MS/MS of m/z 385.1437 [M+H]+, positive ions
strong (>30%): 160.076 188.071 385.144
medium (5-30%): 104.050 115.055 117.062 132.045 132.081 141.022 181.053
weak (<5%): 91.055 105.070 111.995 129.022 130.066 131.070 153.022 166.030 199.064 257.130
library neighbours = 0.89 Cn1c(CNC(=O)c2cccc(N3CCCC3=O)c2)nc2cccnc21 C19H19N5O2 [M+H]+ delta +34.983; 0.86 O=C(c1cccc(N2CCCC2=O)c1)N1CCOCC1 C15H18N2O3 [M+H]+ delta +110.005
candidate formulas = C13H21ClN10S (+1.1 ppm), C20H21ClN4O2 (+2.9 ppm), C9H20F4N6O6 (-4.2 ppm); 126 CHNOPSFCl formulas within 10 ppm
formula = C20H21ClN4O2
fragments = 188.071 C11H10NO2+; 181.053 C9H10ClN2+; 160.076 C10H10NO+; 141.022 C6H6ClN2+; 132.081 C9H10N+; 132.045 C8H6NO+; 115.055 C9H7+; 104.050 C7H6N+
smiles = O=C(NC1CCN(c2ncccc2Cl)C1)c1cccc(N2CCCC2=O)c1
instrument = Bruker timsTOF Pro 2
collision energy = 20/40/60 eV combined
ccs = 194.7
